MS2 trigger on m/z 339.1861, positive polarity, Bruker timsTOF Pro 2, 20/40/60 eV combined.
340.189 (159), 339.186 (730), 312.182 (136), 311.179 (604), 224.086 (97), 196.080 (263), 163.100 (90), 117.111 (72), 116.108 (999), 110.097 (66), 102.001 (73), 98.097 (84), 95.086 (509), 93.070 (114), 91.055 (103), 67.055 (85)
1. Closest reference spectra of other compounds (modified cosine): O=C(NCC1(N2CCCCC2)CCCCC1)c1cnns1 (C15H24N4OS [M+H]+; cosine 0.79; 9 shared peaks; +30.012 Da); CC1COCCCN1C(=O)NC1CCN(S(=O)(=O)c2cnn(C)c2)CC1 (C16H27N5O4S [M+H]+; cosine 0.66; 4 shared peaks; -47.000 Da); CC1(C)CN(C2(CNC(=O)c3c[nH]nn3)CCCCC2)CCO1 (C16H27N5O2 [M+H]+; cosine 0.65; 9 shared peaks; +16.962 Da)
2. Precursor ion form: [M+H]+
3. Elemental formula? C16H26N4O2S
4. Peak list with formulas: 224.086 C10H14N3OS+, 116.108 C6H14NO+, 95.086 C7H11+, 93.070 C7H9+, 91.055 C7H7+
5. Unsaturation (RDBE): 6
6. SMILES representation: CC1(C)CN(C2(CNC(=O)c3cnns3)CCCCC2)CCO1
